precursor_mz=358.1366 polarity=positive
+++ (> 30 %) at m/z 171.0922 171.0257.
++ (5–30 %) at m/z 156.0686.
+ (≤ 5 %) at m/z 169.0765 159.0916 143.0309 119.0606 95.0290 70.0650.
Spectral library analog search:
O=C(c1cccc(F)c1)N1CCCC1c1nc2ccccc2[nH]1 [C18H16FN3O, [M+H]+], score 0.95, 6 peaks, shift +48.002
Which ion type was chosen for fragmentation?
[M+H]+
What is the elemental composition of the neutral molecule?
C19H17F2N3O2
Proposed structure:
O=C(c1cccc(OC(F)F)c1)N1CCCC1c1nc2ccccc2[nH]1
MS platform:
Bruker timsTOF Pro 2
CE:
40 eV
Collision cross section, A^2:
185.1
